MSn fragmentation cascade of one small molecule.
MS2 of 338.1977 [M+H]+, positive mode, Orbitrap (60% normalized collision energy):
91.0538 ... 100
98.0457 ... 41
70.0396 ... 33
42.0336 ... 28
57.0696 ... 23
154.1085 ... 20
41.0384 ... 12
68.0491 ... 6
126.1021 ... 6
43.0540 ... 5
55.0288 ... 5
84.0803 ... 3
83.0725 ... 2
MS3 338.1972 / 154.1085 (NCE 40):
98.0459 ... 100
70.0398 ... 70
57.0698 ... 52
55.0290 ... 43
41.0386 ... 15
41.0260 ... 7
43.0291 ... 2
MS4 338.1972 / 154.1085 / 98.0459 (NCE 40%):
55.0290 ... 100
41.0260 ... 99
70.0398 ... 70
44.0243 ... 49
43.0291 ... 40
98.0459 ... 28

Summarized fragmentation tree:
C19H24N5O+, minus C13H12O gives C6H12N5+, minus C4H8 gives C2H4N5+
{"formula": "C19H23N5O", "smiles": "n1nn(CCCC)nc1NCc1ccc(OCc2ccccc2)cc1", "name": "N-[4-(benzyloxy)benzyl]-2-butyl-2H-tetrazol-5-amine"}
